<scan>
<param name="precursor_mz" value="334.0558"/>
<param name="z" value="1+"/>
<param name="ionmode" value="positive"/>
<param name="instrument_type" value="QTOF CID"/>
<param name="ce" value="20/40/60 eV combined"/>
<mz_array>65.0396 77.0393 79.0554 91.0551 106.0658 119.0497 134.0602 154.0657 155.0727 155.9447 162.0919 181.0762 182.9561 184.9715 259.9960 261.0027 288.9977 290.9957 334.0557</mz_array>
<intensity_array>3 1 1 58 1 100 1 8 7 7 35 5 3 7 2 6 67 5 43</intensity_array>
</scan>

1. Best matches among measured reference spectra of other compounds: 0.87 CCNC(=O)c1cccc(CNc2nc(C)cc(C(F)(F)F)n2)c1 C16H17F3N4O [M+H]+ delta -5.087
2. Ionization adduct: [M+H]+
3. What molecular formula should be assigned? C15H16BrN3O
4. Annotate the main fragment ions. 288.9977 C13H10BrN2O+; 261.0027 C12H10BrN2+; 184.9715 C6H6BrN2+; 181.0762 C12H9N2+; 162.0919 C10H12NO+; 155.9447 C5H3BrN+; 119.0497 C8H7O+; 91.0551 C7H7+
5. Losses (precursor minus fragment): C2H7N (dimethylamine or ethylamine) to 288.9977
6. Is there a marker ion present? 91.0551 = benzyl/tropylium
7. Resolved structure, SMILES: CCNC(=O)c1cccc(CNc2ncccc2Br)c1
